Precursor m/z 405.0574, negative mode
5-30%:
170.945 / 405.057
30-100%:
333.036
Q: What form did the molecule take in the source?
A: [M-H]-
Q: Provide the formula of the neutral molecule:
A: C17H19BrN4O3
Q: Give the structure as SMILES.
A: Brc1ccc(OC(C)C(=O)Nc2cnn(CC(=O)NC3CC3)c2)cc1
Q: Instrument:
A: Orbitrap ID-X
Q: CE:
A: NCE 20%
